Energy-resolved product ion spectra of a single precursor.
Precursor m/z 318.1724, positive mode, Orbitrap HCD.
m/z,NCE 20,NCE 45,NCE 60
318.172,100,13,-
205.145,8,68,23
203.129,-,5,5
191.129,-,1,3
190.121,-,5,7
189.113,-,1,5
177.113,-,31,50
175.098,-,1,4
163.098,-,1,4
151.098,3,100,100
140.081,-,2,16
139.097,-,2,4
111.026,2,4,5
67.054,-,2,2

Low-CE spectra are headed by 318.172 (C16H21FN5O+); high-CE spectra are headed by 151.098 (C7H11N4+).
Determine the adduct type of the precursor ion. [M+H]+
Assigned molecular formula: C16H20FN5O
Propose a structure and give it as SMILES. CN(C)c1ccnc(N2CCC(COc3ccc(F)cn3)C2)n1
